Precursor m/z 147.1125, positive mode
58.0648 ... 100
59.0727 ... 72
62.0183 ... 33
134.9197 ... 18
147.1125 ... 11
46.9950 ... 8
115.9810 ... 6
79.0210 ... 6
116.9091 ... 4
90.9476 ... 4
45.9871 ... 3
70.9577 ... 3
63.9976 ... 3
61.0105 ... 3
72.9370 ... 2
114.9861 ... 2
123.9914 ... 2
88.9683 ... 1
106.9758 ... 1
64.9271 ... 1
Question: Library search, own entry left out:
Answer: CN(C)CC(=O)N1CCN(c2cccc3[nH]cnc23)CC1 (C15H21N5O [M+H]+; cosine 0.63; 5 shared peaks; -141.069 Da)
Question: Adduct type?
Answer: [M+H]+
Question: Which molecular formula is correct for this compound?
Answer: C6H15N2O2+
Question: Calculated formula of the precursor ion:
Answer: C6H15N2O2+
Question: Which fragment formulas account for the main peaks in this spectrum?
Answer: 59.0727 C3H9N+, 58.0648 C3H8N+
Question: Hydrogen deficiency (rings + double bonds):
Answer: 1
Question: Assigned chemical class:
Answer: Amino acids, peptides, and analogues
Question: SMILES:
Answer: C(CN[N+](C)(C)C)C(=O)O
Question: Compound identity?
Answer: Mildronate
Question: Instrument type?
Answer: Orbitrap ID-X
Question: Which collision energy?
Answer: NCE 30
